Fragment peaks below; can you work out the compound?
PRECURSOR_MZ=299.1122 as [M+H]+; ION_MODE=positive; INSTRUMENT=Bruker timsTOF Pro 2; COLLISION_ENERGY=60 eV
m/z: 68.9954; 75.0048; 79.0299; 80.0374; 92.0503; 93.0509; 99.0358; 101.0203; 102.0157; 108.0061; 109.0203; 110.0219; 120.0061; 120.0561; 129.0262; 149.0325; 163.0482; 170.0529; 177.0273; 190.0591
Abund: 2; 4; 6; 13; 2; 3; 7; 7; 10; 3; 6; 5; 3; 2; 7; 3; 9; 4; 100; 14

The [M+H]+ assignment implies a neutral mass of 299.1122 - 1.0073 = 298.1049 Da.
formula_candidates=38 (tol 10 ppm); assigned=C13H13F3N4O; error=+2.6 ppm; rdbe=8
Explaining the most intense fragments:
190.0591 C7H7F3N3+, loss of C6H7NO
177.0273 C6H4F3N2O+, loss of C7H10N2
170.0529 C7H6F2N3+, loss of C6H8FNO
129.0262 C5H3F2N2+, loss of C8H11FN2O
80.0374 C4H4N2+, loss of C9H10F3N2O
Structural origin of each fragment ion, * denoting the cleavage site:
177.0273 *C(=O)c1cc(C(F)(F)F)n(C)n1
80.0374 *c1cc(*)n(C)n1
Answer: N,1-dimethyl-N-(6-methylpyridin-2-yl)-5-(trifluoromethyl)-1H-pyrazole-3-carboxamide; C13H13F3N4O; Cc1cccc(N(C)C(=O)c2cc(C(F)(F)F)n(C)n2)n1
